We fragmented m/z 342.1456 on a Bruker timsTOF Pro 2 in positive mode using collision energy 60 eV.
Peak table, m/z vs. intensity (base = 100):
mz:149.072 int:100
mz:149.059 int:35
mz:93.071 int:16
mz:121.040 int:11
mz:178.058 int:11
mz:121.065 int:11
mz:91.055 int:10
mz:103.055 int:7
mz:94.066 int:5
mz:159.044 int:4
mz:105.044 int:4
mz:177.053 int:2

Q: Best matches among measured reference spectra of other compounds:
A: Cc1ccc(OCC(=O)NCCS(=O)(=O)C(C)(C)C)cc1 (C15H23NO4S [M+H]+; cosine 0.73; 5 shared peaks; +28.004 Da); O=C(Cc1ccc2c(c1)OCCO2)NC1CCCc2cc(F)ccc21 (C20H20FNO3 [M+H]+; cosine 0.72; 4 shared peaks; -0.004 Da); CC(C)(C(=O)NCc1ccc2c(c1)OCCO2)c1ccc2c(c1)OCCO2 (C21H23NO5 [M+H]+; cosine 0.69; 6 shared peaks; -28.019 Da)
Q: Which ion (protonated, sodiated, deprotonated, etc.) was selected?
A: [M+H]+
Q: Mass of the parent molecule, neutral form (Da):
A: 341.1376
Q: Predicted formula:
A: C18H19N3O4
Q: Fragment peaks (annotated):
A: 159.044 C10H7O2+; 149.072 C8H9N2O+; 149.059 C9H9O2+; 121.065 C8H9O+; 121.040 C6H5N2O+; 103.055 C8H7+; 93.071 C7H9+; 91.055 C7H7+
Q: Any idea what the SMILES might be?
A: O=C(NC(C(=O)O)c1ccc2c(c1)CCO2)c1cnn2c1CCCC2
